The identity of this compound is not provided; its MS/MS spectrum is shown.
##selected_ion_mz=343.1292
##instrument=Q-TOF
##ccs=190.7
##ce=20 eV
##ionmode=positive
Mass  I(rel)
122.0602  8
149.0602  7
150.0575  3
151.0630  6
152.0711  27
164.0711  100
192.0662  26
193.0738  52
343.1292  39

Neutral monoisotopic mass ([M+H]+): 343.1292 - 1.0073 = 342.1219 Da
Within 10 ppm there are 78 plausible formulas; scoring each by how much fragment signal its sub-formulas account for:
C9H20F2N8S2 -0.3 ppm, 100%
C11H18N8O3S -1.0 ppm, 100%
C18H18N2O5 +1.0 ppm, 99%
C15H19FN2O6 -2.3 ppm, 100%
Equal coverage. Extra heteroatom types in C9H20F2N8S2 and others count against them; C18H18N2O5 stands (+1.0 ppm, RDBE 11).
MS2 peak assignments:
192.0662 C10H10NO3+, loss of C8H9NO2
164.0711 C9H10NO2+, loss of C9H9NO3
152.0711 C8H10NO2+, loss of C10H9NO3
151.0630 C8H9NO2+, loss of C10H10NO3
149.0602 C9H9O2+, loss of C9H10N2O3
122.0602 C7H8NO+, loss of C11H11NO4
Observed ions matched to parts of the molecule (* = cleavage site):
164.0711 *COc1ccc(NC(C)=O)cc1
122.0602 *COc1ccc(N*)cc1
Note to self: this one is CC(=O)Nc1ccc(OCC(=O)Nc2ccc3c(c2)OCCO3)cc1, C18H18N2O5.
